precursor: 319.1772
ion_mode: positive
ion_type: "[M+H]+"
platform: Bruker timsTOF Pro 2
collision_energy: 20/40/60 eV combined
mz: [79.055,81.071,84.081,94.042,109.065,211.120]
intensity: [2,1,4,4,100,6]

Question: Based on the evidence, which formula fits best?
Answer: C16H22N4O3
Question: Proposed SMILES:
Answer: CCc1ccc(CN2CCC(n3cc(C(=O)OC)nn3)CC2)o1
